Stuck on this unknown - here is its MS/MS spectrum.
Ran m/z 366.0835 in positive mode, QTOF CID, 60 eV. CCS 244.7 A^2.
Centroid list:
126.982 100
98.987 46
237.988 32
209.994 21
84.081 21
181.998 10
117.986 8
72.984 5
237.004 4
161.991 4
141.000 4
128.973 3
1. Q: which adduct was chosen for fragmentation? [M+H]+
2. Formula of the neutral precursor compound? C14H15ClF3N3O3
3. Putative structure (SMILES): O=C(NC1CCCCNC1=O)c1cnc(OCC(F)(F)F)c(Cl)c1
4. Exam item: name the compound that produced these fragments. 5-chloro-N-(2-oxoazepan-3-yl)-6-(2,2,2-trifluoroethoxy)pyridine-3-carboxamide
